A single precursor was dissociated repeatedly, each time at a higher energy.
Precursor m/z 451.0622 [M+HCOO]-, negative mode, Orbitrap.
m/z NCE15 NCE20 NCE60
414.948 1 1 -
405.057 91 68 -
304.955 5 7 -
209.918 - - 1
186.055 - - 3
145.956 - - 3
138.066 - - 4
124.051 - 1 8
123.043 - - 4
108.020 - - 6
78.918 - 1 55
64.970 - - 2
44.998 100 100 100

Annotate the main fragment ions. 405.057 C17H18BrN4O3-; 78.918 Br-. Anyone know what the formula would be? C17H19BrN4O3. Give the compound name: N-{1-[1-(2-bromo-5-methoxybenzoyl)pyrrolidin-3-yl]-1H-pyrazol-4-yl}acetamide. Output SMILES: COc1ccc(Br)c(C(=O)N2CCC(n3cc(NC(C)=O)cn3)C2)c1.
